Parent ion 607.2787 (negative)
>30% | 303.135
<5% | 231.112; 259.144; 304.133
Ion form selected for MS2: [2M-H]-. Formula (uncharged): C16H20N2O4. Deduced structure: O=C(CN1CCCC1C(=O)O)NC1CCOc2ccccc21. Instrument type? Bruker timsTOF Pro 2. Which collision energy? 40 eV. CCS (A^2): 237.1.
